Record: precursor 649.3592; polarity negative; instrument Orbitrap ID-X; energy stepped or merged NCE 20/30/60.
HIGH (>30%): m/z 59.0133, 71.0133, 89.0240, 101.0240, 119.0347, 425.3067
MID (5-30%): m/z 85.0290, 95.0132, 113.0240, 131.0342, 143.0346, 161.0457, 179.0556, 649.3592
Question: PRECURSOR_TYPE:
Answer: [M-H]-
Question: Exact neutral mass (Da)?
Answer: 650.3666
Question: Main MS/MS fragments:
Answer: 425.3067 C28H41O3-, 179.0556 C6H11O6-, 119.0347 C4H7O4-, 113.0240 C5H5O3-, 101.0240 C4H5O3-, 89.0240 C3H5O3-, 71.0133 C3H3O2-, 59.0133 C2H3O2-
Question: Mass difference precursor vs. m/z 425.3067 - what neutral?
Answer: C7H12O8
Question: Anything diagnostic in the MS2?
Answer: 113.0240 = hexuronic-acid or hexose ring fragment; 59.0133 = acetate or sugar cross-ring ion
Question: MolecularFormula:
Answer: C35H54O11
Question: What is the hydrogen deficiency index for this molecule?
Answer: 9
Question: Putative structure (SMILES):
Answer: C1CC2=C(CCC3C2(C)CCC2C3(C)CC(O)C(OC3OC(CO)C(O)C(O)C3O)C2(C)C(=O)O)C2CC(C)(C)CCC12C(=O)O
Question: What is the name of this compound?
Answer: Fallaxsaponin A
